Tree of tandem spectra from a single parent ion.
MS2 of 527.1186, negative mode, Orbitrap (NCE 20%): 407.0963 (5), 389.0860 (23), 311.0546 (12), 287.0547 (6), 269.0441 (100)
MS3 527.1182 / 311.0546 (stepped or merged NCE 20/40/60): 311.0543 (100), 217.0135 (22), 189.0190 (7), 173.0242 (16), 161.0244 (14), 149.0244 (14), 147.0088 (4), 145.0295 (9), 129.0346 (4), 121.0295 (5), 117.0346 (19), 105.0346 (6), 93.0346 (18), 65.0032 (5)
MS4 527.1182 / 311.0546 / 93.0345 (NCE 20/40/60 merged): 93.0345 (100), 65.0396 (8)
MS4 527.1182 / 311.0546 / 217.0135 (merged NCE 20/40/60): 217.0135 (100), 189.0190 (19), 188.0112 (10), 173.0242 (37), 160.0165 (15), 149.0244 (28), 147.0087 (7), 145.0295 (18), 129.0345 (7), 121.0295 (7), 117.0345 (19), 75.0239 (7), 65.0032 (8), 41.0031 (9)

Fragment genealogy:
C26H23O12-, minus C9H12O6 gives C17H11O6-, minus C11H6O5 gives C6H5O-
C26H23O12-, minus C9H12O6 gives C17H11O6-, minus C6H6O gives C11H5O5-
- What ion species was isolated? [M-H]-
- Molecular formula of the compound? C26H24O12
- Which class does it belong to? Carbohydrates and carbohydrate conjugates
- Which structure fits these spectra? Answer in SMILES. C(=O)(c1ccc(O)cc1)c1c(O)cc(O)c(C2OC(CO)C(O)C(O)C2OC(=O)c2ccc(O)cc2)c1O
- Common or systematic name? 3-[2-O-(4-Hydroxybenzoyl)-beta-D-glucopyranosyl]-2,4,4',6-tetrahydroxybenzophenone
